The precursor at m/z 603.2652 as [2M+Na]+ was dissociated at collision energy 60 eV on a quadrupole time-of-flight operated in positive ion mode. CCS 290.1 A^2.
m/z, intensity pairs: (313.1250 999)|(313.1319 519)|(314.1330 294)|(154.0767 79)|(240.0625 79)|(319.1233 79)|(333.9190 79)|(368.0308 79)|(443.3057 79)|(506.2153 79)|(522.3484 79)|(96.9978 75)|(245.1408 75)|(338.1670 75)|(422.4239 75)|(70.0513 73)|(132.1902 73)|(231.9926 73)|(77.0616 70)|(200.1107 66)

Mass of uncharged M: 290.1379
Which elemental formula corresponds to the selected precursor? C28H36N8NaO6+
Major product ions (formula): 245.1408 C13H17N4O+; 70.0513 C3H6N2+
Write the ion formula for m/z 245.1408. C13H17N4O+
Suggest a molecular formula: C14H18N4O3
How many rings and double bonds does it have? 8
Groups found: amide; lactam; methoxy; pyrimidine
Give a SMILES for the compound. COc1cnc(C(=O)NC2CC(=O)N(C3CC3C)C2)nc1
